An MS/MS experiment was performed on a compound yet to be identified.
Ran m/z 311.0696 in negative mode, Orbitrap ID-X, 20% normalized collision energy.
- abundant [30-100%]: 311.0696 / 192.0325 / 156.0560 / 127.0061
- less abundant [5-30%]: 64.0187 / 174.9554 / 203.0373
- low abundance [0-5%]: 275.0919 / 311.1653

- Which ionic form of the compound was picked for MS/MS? [M-H]-
- What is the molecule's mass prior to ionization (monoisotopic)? 312.0778
- Major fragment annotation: 192.0325 C9H7ClN3-, 156.0560 C9H6N3-, 64.0187 C4H2N-
- Formula: C16H13ClN4O
- Unsaturation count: 12
- SMILES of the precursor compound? c1(-n2ncc(C(=O)Nc3ccccc3)c2C)cccnc1Cl
